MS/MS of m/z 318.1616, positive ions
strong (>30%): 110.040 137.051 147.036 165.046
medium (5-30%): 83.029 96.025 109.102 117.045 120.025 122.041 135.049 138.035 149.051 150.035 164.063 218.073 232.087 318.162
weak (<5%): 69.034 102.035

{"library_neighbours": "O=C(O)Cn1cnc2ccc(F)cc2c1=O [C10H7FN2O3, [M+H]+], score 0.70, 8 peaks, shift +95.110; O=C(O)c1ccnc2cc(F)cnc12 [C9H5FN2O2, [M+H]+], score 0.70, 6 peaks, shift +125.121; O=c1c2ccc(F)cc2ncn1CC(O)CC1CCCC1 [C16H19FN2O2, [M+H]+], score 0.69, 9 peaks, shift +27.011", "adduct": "[M+H]+", "formula": "C17H20FN3O2", "precursor_ion": "C17H21FN3O2+", "smiles": "CC(C)(C)C1OCCC1c1nnc(C=Cc2cncc(F)c2)o1", "instrument": "Bruker timsTOF Pro 2", "collision_energy": "40 eV", "ccs": "193.4"}
